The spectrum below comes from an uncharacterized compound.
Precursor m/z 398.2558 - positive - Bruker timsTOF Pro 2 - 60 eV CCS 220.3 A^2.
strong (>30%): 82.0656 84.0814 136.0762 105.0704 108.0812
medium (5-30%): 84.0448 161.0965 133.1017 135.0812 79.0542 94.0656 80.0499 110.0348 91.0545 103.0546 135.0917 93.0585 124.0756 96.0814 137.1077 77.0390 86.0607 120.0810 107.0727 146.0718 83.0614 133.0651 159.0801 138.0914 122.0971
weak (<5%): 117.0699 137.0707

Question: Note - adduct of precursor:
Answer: [M+H]+
Question: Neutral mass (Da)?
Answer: 397.2478
Question: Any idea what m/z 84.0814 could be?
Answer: C5H10N+
Question: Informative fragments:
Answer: 84.0814 = tetrahydropyridinium (piperidine type)
Question: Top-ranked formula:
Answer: C22H31N5O2
Question: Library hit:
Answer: 4-{4-[4-(3,4-dimethylphenoxy)piperidine-1-carbonyl]-5-methyl-1H-1,2,3-triazol-1-yl}piperidine
Question: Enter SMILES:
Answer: C1CC(n2nnc(C(=O)N3CCC(Oc4ccc(C)c(C)c4)CC3)c2C)CCN1
